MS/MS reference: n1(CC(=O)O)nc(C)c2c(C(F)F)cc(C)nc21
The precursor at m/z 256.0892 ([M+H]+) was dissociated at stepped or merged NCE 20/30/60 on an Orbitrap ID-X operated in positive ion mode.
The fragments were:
109.045:5 131.073:4 136.056:6 156.062:5 163.066:4[C9H8FN2+] 182.065:9 210.084:100[C10H10F2N3+] 256.089:38[C11H12F2N3O2+]
